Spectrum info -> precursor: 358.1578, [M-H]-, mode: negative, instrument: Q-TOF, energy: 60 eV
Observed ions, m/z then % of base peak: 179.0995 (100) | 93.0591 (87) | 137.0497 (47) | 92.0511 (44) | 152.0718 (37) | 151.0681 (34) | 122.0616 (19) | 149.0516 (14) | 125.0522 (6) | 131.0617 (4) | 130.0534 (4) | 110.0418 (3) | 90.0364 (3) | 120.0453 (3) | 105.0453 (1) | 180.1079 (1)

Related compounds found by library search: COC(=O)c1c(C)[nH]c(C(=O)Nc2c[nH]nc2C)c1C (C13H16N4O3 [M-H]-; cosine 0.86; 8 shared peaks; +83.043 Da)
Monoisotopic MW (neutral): 359.1645
Candidate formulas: C19H22FN3O3 (+1.5 ppm), C17H27FNO4P (-3.1 ppm), C12H27FN3O6P (+8.1 ppm), C16H32Cl2FNS (+9.5 ppm); 66 CHNOPSFCl formulas within 10 ppm
Molecular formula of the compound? C19H22FN3O3
Structure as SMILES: COC(=O)c1c(C)[nH]c(C(=O)Nc2cc(F)cc(N3CCCC3)c2)c1C
Structure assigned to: methyl 5-{[3-fluoro-5-(pyrrolidin-1-yl)phenyl]carbamoyl}-2,4-dimethyl-1H-pyrrole-3-carboxylate
